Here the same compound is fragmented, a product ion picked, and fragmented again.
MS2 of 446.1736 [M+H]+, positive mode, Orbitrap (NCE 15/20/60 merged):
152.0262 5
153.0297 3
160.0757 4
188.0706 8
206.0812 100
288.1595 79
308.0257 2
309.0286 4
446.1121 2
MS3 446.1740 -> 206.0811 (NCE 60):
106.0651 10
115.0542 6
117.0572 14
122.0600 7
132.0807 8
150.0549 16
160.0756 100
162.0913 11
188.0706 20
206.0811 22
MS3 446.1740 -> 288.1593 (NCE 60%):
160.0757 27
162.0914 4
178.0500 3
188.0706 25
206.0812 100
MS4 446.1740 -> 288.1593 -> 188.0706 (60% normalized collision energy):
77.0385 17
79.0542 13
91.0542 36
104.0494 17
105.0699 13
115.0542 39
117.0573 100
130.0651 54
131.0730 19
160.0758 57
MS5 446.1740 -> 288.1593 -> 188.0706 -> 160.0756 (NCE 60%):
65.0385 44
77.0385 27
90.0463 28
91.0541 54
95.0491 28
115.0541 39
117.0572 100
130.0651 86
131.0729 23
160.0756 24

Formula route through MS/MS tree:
C24H29ClNO5+ -(C13H17ClO2)-> C11H12NO3+
C24H29ClNO5+ -(C7H7ClO2)-> C17H22NO3+ -(C6H12O)-> C11H10NO2+ -(CO)-> C10H10NO+
MolecularFormula: C24H28ClNO5. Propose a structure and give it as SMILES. COc1cc(C2C(C(=O)OC3CCCCC3)=C(C)NC3=C2C(=O)CCC3)cc(Cl)c1O.
